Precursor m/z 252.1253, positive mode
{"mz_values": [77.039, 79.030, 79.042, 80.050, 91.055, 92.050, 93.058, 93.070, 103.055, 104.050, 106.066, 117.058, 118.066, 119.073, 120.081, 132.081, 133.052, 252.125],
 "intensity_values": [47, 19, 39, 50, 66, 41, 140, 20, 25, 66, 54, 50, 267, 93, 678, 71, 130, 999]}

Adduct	[M+H]+
Candidate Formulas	C11H14FN5O (-0.9 ppm), C14H13N5 (+3.7 ppm), C11H17N5S (-9.7 ppm); 12 CHNOPSFCl formulas within 10 ppm
Formula	C14H13N5
Precursor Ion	C14H14N5+
Fragments	120.081 C8H10N+, 118.066 C8H8N+, 93.058 C6H7N+
Smiles	N#Cc1nccnc1N1CCC(c2ccncc2)C1
Instrument	Bruker timsTOF Pro 2
Collision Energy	20/40/60 eV combined
Ccs	158.4
